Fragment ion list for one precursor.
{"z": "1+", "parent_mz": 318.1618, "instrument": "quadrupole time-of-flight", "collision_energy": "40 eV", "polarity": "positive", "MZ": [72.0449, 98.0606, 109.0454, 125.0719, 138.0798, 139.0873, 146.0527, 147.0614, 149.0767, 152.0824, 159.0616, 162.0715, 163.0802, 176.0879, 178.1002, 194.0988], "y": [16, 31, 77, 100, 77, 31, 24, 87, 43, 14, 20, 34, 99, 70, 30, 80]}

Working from [M+H]+: M = 318.1618 - 1.0073 = 317.1545 Da.
Mass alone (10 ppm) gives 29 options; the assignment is C17H20FN3O2, error +1.8 ppm, RDBE 9.
Fragment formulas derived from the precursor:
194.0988 C11H13FNO+, loss of C6H8N2O
176.0879 C11H11FN+, loss of C6H10N2O2
163.0802 C10H10FN+, loss of C7H11N2O2
162.0715 C10H9FN+, loss of C7H12N2O2
149.0767 C10H10F+, loss of C7H11N3O2
147.0614 C10H8F+, loss of C7H13N3O2
109.0454 C7H6F+, loss of C10H15N3O2; fluorobenzyl
Give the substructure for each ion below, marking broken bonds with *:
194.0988 *CN1CC(O)CC1c1cccc(F)c1
176.0879 *CN1CC(*)CC1c1cccc(F)c1
163.0802 *C1CC(c2cccc(F)c2)N(*)C1
162.0715 *C1CC(c2cccc(F)c2)N(*)C1
Annotation: CCc1cc(O)nc(CN2CC(O)CC2c2cccc(F)c2)n1, C17H20FN3O2
